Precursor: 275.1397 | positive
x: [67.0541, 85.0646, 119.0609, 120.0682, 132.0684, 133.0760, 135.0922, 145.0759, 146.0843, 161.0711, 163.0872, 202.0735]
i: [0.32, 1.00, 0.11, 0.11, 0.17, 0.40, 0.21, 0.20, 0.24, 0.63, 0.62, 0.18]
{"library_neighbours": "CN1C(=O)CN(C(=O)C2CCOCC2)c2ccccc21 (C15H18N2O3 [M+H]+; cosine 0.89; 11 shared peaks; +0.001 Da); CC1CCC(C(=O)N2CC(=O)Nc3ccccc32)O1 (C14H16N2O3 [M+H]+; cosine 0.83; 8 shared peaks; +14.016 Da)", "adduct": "[M+H]+", "candidate_formulas": "C15H18N2O3 (+2.5 ppm), C13H23O4P (-3.5 ppm), C15H21ClF2 (+8.9 ppm); 19 CHNOPSFCl formulas within 10 ppm", "formula": "C15H18N2O3", "groups": "amide; lactam; benzene ring", "smiles": "CC1CCC(C(=O)N2CC(=O)N(C)c3ccccc32)O1", "instrument": "Bruker timsTOF Pro 2", "collision_energy": "40 eV", "ccs": "159.0"}
